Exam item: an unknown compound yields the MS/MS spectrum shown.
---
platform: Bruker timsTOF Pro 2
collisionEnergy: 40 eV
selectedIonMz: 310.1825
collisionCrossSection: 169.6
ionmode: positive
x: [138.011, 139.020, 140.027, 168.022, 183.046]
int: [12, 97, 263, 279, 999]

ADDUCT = [M+H]+
PRECURSOR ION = C17H25FNO3+
FRAGMENTS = 183.046 C9H8FO3+; 140.027 C7H5FO2+; 139.020 C7H4FO2+
FORMULA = C17H24FNO3
RDBE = 6
SMILES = CCC1CCCN(C(=O)c2c(F)ccc(OC)c2OC)CC1
